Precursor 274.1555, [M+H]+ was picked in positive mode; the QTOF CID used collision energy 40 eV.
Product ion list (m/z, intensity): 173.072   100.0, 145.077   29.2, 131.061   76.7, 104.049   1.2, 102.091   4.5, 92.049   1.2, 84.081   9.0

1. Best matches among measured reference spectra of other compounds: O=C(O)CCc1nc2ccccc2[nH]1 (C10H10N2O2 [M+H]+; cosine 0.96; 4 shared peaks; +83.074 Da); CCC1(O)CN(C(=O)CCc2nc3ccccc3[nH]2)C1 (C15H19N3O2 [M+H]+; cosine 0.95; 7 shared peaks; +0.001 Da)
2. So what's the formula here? C15H19N3O2
3. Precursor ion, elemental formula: C15H20N3O2+
4. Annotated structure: O=C(CCc1nc2ccccc2[nH]1)N1CCCC(O)C1
